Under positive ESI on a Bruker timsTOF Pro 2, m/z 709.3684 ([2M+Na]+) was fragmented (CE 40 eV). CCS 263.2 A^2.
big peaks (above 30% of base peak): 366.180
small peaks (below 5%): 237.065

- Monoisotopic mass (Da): 343.1896
- What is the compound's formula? C19H25N3O3
- Give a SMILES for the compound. Cc1ccc(-c2nc(CNC(=O)N3CCC(C)(CO)CC3)co2)cc1
